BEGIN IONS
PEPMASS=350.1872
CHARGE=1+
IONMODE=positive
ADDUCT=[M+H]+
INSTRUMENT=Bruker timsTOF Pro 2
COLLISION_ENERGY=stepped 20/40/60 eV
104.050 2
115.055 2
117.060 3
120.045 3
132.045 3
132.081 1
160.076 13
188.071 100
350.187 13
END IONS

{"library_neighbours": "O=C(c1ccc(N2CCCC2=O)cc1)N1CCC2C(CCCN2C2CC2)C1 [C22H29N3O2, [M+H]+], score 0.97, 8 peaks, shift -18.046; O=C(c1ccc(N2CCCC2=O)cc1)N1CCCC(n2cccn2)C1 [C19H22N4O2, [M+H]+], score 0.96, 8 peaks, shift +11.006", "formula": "C21H23N3O2", "groups": "amide; lactam; benzene ring; pyridine; piperidine", "smiles": "O=C(c1ccc(N2CCCC2=O)cc1)N1CCC(c2ccccn2)CC1"}
